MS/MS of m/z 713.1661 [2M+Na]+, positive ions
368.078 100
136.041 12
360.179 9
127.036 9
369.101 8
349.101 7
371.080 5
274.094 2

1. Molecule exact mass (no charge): 345.0880
2. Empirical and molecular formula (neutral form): C17H16ClN3O3
3. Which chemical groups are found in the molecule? amide; lactam; benzene ring; pyridine; aryl chloride
4. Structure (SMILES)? Cc1cc(=O)[nH]cc1C(=O)NC1CCN(c2ccccc2Cl)C1=O
5. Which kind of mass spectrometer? Bruker timsTOF Pro 2
6. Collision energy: stepped 20/40/60 eV
